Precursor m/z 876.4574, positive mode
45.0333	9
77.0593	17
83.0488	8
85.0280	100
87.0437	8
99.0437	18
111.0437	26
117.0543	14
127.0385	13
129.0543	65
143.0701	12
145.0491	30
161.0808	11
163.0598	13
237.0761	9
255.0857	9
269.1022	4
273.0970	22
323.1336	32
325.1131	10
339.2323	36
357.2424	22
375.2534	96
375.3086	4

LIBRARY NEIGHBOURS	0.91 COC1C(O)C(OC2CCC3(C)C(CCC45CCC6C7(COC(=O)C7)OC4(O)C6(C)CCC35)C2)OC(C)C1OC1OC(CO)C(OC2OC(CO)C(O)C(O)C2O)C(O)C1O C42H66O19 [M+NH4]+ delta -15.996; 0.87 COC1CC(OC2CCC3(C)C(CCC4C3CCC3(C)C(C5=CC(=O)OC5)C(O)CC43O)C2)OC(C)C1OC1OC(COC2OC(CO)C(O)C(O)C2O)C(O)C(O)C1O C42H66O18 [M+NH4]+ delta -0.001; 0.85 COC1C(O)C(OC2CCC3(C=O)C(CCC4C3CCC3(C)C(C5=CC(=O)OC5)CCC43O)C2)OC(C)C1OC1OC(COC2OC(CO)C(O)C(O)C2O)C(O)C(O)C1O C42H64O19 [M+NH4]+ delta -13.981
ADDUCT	[M+NH4]+
FORMULA	C42H66O18
FRAGMENTS	375.2534 C23H35O4+, 339.2323 C23H31O2+, 323.1336 C13H23O9+, 129.0543 C6H9O3+, 85.0280 C4H5O2+
SMILES	COC1C(O)C(OC2CCC3(C)C(CCC4C3CCC3(C)C(C5=CC(=O)OC5)CCC43O)C2)OC(C)C1OC1OC(COC2OC(CO)C(O)C(O)C2O)C(O)C(O)C1O
NAME	Thevetin B
REPORTED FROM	Thevetia peruviana, Thevetia neriifolia, among others
INSTRUMENT	Orbitrap ID-X
COLLISION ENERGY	NCE 20%
